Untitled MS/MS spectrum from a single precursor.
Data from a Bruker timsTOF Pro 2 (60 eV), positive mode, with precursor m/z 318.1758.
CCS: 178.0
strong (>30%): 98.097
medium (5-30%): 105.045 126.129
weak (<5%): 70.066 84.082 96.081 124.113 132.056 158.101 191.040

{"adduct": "[M+H]+", "formula": "C16H23N5S", "smiles": "Cn1c(SCCCN2CCCCC2)nnc1-c1cccnc1"}
